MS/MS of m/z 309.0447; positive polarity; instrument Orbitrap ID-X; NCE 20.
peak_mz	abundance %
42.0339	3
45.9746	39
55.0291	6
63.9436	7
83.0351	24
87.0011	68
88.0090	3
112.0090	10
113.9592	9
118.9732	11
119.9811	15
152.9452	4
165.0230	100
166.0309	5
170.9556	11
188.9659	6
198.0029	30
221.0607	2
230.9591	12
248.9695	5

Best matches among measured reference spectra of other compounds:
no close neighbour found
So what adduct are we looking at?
[M+H]+
What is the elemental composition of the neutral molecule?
C8H8N10S2
Ring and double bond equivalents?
10
Top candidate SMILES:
Cn1nnnc1Sc1ccc(Sc2nnnn2C)nn1
